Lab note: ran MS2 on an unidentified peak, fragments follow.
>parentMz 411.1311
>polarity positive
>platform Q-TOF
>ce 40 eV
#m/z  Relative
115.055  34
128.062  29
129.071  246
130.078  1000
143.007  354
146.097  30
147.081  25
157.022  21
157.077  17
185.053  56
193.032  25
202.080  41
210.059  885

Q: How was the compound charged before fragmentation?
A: [M+H]+
Q: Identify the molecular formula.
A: C20H24ClFN2O2S
Q: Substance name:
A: 8-{[2-(3-chloro-2-fluorophenyl)-2-methylpropyl]amino}-5,6,7,8-tetrahydronaphthalene-2-sulfonamide
Q: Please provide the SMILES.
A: CC(C)(CNC1CCCc2ccc(S(N)(=O)=O)cc21)c1cccc(Cl)c1F
